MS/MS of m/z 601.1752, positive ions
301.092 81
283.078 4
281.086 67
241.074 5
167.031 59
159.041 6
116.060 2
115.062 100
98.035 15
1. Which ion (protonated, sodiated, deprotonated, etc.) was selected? [2M+H]+
2. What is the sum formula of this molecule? C12H11F3N4O2
3. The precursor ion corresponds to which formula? C24H23F6N8O4+
4. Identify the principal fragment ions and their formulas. 115.062 C3H7N4O+; 98.035 C3H4N3O+
5. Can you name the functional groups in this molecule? amide, benzene ring, trifluoromethyl
6. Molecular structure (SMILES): C(C(=O)NCc1n[nH]c(=O)[nH]1)c1ccc(C(F)(F)F)cc1
7. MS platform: Bruker timsTOF Pro 2
8. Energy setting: 40 eV
9. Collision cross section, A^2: 217.8
